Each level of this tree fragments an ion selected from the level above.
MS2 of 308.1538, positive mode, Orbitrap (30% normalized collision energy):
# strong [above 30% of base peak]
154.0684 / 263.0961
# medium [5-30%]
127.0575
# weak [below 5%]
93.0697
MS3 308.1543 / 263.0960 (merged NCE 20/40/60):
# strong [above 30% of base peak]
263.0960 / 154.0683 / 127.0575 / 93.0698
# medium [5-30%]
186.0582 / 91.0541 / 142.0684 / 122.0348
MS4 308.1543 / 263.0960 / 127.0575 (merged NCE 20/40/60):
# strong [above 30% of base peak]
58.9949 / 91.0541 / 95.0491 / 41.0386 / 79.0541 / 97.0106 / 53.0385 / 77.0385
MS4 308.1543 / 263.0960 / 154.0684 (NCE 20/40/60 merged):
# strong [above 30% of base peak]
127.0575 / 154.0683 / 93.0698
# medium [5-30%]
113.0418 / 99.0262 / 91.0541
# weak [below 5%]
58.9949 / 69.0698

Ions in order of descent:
C14H22N5OS+, minus C2H7N gives C12H15N4OS+, minus C4H3N3O gives C8H12NS+
- Ionized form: [M+H]+
- Anyone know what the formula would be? C14H21N5OS
- Report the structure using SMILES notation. CN(C)C(=O)c1cn[nH]c1NCc1ncc(C(C)(C)C)s1
